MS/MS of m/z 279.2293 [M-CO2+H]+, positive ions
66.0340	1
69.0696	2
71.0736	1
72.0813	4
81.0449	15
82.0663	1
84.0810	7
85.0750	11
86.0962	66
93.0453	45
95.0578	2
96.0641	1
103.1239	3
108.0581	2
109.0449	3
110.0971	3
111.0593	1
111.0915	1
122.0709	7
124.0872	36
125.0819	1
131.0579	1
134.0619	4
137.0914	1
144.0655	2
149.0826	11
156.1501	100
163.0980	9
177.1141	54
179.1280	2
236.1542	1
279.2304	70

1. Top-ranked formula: C15H26N6O2
2. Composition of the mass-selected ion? C14H27N6+
3. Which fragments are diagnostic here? 84.0810 = tetrahydropyridinium (piperidine type)
4. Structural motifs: amide, tertiary amine, piperidine, pyrrolidine
5. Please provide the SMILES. CN(C)c1noc(CN2CCC(N3CCCC3C(N)=O)CC2)n1
6. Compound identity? 1-(1-{[3-(dimethylamino)-1,2,4-oxadiazol-5-yl]methyl}piperidin-4-yl)pyrrolidine-2-carboxamide
7. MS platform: Bruker timsTOF Pro 2
8. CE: 20/40/60 eV combined
9. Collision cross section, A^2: 165.9
